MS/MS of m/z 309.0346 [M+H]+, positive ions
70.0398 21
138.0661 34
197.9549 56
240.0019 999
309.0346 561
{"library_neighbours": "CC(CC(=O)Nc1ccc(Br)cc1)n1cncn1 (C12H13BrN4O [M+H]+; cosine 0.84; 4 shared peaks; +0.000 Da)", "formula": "C12H13BrN4O", "name": "N-(4-bromophenyl)-2-methyl-3-(1H-1,2,4-triazol-1-yl)propanamide", "smiles": "CC(Cn1cncn1)C(=O)Nc1ccc(Br)cc1", "instrument": "Orbitrap ID-X", "collision_energy": "20% (normalized)"}
